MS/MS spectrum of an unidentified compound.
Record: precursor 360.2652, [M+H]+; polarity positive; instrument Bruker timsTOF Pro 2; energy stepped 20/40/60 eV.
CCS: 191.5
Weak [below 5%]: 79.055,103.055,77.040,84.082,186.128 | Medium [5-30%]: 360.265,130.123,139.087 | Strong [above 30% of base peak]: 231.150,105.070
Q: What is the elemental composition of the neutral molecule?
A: C21H33N3O2
Q: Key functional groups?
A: tertiary amine; urea; benzene ring; pyrrolidine
Q: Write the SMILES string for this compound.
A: CCOCC1CCN(C(=O)NCC2CCN(CCc3ccccc3)C2)C1
Q: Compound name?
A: 3-(ethoxymethyl)-N-{[1-(2-phenylethyl)pyrrolidin-3-yl]methyl}pyrrolidine-1-carboxamide
